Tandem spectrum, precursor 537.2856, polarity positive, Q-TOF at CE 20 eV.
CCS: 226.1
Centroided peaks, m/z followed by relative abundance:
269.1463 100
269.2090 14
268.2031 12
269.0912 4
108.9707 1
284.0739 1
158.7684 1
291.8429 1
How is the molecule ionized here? [2M+H]+
Formula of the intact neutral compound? C14H18F2N2O
